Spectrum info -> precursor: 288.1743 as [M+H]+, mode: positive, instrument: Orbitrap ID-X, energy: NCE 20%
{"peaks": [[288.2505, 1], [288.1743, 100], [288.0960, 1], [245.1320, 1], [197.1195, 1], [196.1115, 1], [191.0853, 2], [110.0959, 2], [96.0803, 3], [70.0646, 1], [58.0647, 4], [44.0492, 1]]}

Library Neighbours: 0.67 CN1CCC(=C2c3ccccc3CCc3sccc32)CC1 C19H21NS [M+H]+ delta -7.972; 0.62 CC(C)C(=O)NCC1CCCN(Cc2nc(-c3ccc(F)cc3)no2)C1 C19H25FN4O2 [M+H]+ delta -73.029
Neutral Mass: 287.1674
Formula: C21H21N
Precursor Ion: C21H22N+
Class: Dibenzocycloheptenes
Smiles: CN1CCC(=C2c3ccccc3C=Cc3ccccc32)CC1
Name: Cyproheptadine
